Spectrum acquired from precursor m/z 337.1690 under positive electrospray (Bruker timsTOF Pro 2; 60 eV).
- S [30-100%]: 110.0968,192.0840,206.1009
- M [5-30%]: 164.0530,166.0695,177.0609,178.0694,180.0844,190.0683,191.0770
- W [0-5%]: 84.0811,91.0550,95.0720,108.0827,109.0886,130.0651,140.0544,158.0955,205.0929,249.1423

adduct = [M+H]+
formula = C16H24N4O2S
smiles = CC(C(=O)NC(N)=O)N1CCC(c2nc3c(s2)CCCC3)CC1
name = {2-[4-(4,5,6,7-tetrahydro-1,3-benzothiazol-2-yl)piperidin-1-yl]propanoyl}urea
